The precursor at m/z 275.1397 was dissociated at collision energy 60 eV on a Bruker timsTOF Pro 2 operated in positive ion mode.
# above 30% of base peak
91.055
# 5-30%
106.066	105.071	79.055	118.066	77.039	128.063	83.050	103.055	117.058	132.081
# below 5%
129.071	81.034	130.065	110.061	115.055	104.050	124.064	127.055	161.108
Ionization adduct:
[M+H]+
Neutral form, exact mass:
274.1317
Composition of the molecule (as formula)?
C15H18N2O3
Equivalents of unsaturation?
8
Top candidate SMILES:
C1CNC(=O)C(c2ccccc2)N1CC1(C(=O)O)CC1
What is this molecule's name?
1-[(3-oxo-2-phenylpiperazin-1-yl)methyl]cyclopropane-1-carboxylic acid
